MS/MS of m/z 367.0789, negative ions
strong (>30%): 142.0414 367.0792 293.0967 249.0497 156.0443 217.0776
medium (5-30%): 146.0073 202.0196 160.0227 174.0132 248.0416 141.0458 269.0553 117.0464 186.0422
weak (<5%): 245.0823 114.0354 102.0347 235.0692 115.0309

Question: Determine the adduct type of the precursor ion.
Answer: [M-H]-
Question: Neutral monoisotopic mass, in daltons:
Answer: 368.0856
Question: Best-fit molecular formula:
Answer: C17H13FN6OS
Question: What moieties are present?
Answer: amide, thioether, benzene ring, pyrimidine, aryl fluoride
Question: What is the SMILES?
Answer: O=C(CSc1nc2ccccc2c2nnnn12)NCc1ccccc1F
Question: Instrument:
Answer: Bruker timsTOF Pro 2
Question: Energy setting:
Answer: 20/40/60 eV combined
Question: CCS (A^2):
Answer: 181.0
